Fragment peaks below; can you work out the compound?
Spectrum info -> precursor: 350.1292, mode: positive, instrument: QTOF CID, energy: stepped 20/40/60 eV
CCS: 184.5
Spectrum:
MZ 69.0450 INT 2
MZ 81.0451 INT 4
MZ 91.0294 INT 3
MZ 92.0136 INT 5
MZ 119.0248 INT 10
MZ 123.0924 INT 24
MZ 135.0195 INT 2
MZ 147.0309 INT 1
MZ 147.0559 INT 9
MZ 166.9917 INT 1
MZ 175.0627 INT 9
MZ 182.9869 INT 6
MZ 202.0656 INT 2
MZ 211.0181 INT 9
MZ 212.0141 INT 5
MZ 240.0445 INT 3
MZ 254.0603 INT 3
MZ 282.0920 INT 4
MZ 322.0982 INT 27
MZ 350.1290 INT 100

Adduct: [M+H]+
Fragments: 322.0982 C13H16N5O3S+; 123.0924 C7H11N2+; 119.0248 C6H3N2O+
Formula: C15H19N5O3S
Rdbe: 9
Smiles: CCc1noc2ncc(S(=O)(=O)NCC(C)Cn3cccn3)cc12
